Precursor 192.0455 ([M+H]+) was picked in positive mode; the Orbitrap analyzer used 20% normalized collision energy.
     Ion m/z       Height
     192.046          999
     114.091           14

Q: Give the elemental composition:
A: C10H6FNO2
Q: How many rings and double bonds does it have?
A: 8
